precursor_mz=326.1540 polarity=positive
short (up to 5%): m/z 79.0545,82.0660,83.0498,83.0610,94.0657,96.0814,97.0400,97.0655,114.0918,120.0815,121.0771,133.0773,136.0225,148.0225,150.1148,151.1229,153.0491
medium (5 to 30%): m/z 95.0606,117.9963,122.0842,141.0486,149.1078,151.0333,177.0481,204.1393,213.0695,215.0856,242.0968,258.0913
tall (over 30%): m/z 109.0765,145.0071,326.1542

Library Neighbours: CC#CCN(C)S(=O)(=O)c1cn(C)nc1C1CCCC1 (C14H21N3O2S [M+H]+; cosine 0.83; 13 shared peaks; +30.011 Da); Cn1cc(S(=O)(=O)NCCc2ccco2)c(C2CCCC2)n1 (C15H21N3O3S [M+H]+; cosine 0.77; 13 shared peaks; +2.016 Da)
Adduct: [M+H]+
Candidate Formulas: C15H23N3O3S (+2.2 ppm), C12H21F6NO2 (-2.8 ppm), C11H23N3O8 (-5.5 ppm); 36 CHNOPSFCl formulas within 10 ppm
Formula: C15H23N3O3S
Precursor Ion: C15H24N3O3S+
Fragments: 242.0968 C10H16N3O2S+; 213.0695 C9H13N2O2S+; 145.0071 C4H5N2O2S+; 117.9963 C3H4NO2S+; 109.0765 C6H9N2+
Smiles: N1(S(=O)(=O)c2cn(C)nc2C2CCCC2)CC2(CCOC2)C1
Instrument: Bruker timsTOF Pro 2
Collision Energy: 40 eV
Ccs: 182.1
